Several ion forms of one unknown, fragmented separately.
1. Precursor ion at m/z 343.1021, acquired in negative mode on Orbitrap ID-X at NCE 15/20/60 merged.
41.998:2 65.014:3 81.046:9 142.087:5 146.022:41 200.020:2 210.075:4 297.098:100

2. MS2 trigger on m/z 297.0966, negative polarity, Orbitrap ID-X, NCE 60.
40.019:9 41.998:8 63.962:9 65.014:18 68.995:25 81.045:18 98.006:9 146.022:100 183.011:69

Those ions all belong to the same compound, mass 298.1039 from 343.1021 as [M+HCOO]-, 298.1039 from 297.0966 as [M-H]-.
{"formula": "C13H13F3N4O", "fragments": "from the [M+HCOO]- precursor, 297.098 C13H12F3N4O-, 146.022 C6H3F3N-, 81.046 C4H5N2-, 65.014 C3HN2-", "smiles": "[nH]1nc(C(=O)NC(C)c2ccc(C(F)(F)F)nc2)cc1C"}
